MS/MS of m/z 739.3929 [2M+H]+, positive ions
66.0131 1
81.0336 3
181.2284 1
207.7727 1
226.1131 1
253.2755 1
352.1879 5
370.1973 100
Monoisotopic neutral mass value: 369.1913. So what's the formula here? C18H23N7O2. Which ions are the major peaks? 370.1973 C18H24N7O2+; 352.1879 C18H22N7O+; 81.0336 C5H5O+. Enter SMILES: Cc1nc2nc(N)nn2c(C)c1CC(=O)N1CCN(Cc2ccco2)CC1. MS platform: Bruker timsTOF Pro 2. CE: 60 eV. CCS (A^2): 294.1.
